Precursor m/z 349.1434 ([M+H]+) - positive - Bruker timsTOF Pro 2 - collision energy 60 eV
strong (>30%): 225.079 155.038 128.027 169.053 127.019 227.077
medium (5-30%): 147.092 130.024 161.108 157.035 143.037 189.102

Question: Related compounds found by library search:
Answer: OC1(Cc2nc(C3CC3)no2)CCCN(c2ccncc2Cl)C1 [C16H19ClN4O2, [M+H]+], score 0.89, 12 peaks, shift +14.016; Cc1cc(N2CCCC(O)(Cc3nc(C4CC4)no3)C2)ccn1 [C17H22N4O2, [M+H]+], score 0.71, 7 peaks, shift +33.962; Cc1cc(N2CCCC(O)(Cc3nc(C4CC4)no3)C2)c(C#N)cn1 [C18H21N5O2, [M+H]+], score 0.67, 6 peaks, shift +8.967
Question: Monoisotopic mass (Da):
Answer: 348.1353
Question: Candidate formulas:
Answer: C17H21ClN4O2 (+2.4 ppm), C13H19F3N6S (+4.9 ppm), C14H24F4O3S (-6.0 ppm); 81 CHNOPSFCl formulas within 10 ppm
Question: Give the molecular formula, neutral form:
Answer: C17H21ClN4O2
Question: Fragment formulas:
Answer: 225.079 C11H14ClN2O+, 155.038 C7H8ClN2+, 128.027 C6H7ClN+
Question: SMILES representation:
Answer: Cc1nccc(N2CCCC(O)(Cc3nc(C4CC4)no3)C2)c1Cl
